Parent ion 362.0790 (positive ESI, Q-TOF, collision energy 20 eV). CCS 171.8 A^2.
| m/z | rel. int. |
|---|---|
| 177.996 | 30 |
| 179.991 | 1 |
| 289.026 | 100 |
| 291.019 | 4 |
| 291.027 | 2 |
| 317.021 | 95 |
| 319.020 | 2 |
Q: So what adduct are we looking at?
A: [M+H]+
Q: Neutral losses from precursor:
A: C2H7N (dimethylamine or ethylamine) to 317.021
Q: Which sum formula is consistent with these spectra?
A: C14H14F3N3O3S
Q: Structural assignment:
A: CN(C)C(=O)CN(CC(F)(F)F)C(=O)c1csc(-c2ccoc2)n1
